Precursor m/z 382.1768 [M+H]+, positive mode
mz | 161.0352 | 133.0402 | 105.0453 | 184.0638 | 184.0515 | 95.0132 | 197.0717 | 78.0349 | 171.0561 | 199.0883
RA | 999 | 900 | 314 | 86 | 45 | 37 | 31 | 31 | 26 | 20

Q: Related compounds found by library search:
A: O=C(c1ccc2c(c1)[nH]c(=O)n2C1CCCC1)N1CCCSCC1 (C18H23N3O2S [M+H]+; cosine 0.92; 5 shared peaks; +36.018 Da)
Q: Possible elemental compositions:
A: C21H23N3O4 (+1.8 ppm), C9H23F4N9OS (+3.4 ppm), C16H29FNO6P (-5.6 ppm); 78 CHNOPSFCl formulas within 10 ppm
Q: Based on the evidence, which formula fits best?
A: C21H23N3O4
Q: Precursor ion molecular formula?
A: C21H24N3O4+
Q: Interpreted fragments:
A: 161.0352 C8H5N2O2+; 133.0402 C7H5N2O+; 105.0453 C6H5N2+
Q: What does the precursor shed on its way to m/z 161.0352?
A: C13H19NO2
Q: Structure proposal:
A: O=C(c1ccc2c(c1)[nH]c(=O)n2C1CCCC1)N1CCOC(c2ccco2)C1
Q: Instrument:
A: Bruker timsTOF Pro 2
Q: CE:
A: 60 eV
Q: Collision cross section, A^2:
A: 196.9
